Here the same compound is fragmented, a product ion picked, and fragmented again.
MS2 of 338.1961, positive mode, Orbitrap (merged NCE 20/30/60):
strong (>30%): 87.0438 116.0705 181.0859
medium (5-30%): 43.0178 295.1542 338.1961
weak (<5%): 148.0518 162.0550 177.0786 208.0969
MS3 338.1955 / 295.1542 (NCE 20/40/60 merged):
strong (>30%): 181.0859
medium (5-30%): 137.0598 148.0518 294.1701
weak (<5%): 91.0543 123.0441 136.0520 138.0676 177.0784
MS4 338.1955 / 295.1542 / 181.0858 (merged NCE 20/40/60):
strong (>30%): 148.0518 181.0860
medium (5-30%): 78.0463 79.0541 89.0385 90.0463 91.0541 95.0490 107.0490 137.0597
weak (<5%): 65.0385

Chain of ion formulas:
C18H28NO5+, minus C2H5N gives C16H23O5+, minus C6H10O2 gives C10H13O3+
{"adduct": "[M+H]+", "formula": "C18H27NO5", "smiles": "COc1cc(C2NCCC3(OCCO3)C2(C)C)cc(OC)c1OC"}
